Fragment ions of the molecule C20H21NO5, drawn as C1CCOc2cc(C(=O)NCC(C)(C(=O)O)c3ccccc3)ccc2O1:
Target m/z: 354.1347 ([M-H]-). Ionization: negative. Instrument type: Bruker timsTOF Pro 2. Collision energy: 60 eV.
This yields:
m/z: 105.034; Int: 27 "C7H5O-" / m/z: 108.020; Int: 49 "C6H4O2-" / m/z: 118.030; Int: 15 "C7H4NO-" / m/z: 147.043; Int: 12 "C9H7O2-" / m/z: 149.061; Int: 100 "C9H9O2-" / m/z: 192.067; Int: 18 "C10H10NO3-"
